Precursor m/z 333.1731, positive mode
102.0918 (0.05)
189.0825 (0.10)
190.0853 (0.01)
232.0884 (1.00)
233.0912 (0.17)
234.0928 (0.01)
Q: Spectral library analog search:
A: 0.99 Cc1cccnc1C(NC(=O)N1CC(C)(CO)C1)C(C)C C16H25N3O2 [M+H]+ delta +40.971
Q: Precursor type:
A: [M+H]+
Q: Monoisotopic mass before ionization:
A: 332.1649
Q: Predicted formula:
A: C17H21FN4O2
Q: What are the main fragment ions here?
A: 232.0884 C12H11FN3O+, 189.0825 C11H10FN2+, 102.0918 C5H12NO+
Q: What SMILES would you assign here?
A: Cn1ccnc1C(NC(=O)N1CCC(O)CC1)c1cccc(F)c1
Q: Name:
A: N-[(3-fluorophenyl)(1-methyl-1H-imidazol-2-yl)methyl]-4-hydroxypiperidine-1-carboxamide
Q: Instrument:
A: Bruker timsTOF Pro 2
Q: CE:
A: 20 eV
Q: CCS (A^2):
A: 178.4
